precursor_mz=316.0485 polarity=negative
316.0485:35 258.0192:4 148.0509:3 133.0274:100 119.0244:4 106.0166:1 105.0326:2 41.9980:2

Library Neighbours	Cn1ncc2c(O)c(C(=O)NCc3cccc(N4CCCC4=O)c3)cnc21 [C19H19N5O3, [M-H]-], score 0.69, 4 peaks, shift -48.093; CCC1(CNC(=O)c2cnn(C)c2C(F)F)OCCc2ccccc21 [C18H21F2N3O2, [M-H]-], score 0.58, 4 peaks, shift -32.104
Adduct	[M-H]-
Candidate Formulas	C13H8FN5O4 (-0.8 ppm), C10H12ClF4N3O2 (+1.1 ppm), C15H12ClN3O3 (-3.0 ppm), C8H11F4N5O2S (-3.7 ppm); 32 CHNOPSFCl formulas within 5 ppm
Formula	C15H12ClN3O3
Rdbe	11
Groups	methoxy, benzene ring, pyridine, aryl chloride
Smiles	COc1ccc(Cc2nc(-c3ccc(=O)[nH]c3)no2)cc1Cl
Name	5-{5-[(3-CHLORO-4-METHOXYPHENYL)METHYL]-1,2,4-OXADIAZOL-3-YL}-1,2-DIHYDROPYRIDIN-2-ONE
Instrument	Orbitrap ID-X
Collision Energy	NCE 20/30/60 merged
